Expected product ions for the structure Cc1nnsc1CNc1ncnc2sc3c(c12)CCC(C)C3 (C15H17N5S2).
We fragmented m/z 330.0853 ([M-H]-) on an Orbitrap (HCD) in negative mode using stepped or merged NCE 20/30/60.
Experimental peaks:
70.9955 [1.000] 176.0280 [0.022] 218.0750 [0.098] 268.0907 [0.157]
289.0580 [0.020] 296.0972 [0.034] 302.0785 [0.152] 330.0846 [0.736]
